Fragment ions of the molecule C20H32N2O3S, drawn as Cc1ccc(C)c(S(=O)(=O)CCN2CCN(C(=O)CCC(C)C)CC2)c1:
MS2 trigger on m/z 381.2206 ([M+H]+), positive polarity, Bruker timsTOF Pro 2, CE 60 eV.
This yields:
(81.0707;32.1)[C6H9+] (84.0687;21.8)[C4H8N2+] (84.0814;20.0)[C5H10N+] (85.0765;16.0)[C4H9N2+] (99.0923;100.0)[C5H11N2+] (105.0705;21.9)[C8H9+] (113.1080;41.6)[C6H13N2+] (168.1392;15.9)[C10H18NO+]
CCS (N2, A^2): 201.9
